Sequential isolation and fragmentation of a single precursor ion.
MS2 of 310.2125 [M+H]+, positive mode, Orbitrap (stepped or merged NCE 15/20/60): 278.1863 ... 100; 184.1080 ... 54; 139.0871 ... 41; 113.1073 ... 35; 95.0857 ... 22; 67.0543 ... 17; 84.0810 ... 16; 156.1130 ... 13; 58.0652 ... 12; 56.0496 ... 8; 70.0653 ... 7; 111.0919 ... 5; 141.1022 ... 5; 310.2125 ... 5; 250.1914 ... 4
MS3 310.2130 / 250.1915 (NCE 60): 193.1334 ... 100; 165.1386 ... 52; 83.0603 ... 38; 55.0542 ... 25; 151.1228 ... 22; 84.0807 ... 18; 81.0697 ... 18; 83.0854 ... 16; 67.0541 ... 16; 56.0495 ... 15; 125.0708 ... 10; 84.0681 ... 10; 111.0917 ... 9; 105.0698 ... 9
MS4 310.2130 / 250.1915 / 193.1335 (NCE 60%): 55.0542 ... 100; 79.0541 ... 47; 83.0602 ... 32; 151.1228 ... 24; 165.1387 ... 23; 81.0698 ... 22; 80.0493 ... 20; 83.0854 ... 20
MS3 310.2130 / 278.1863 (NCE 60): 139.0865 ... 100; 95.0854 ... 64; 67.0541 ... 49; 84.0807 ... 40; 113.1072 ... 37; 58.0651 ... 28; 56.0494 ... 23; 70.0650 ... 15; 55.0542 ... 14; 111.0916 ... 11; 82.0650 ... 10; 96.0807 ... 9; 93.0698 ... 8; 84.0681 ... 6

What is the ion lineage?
C16H28N3O3+, minus C2H4O2 gives C14H24N3O+, minus C3H7N gives C11H17N2O+
C16H28N3O3+, minus CH4O gives C15H24N3O2+
{"formula": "C16H27N3O3", "smiles": "C1C(=O)N(C2CC2)CCN1C(=O)NCC1(OC)CCCCC1"}
